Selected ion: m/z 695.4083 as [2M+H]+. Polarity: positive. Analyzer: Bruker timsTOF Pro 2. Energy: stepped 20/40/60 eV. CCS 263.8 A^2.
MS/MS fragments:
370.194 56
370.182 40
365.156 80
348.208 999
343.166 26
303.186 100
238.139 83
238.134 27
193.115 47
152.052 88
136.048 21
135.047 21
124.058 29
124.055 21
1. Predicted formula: C19H26FN3O2
2. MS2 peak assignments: 348.208 C19H27FN3O2+
3. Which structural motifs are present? amide; secondary amine; benzene ring; pyrrolidine; aryl fluoride
4. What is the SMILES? NC(=O)C(NC1CCN(C(=O)C2CCCCC2)C1)c1ccc(F)cc1
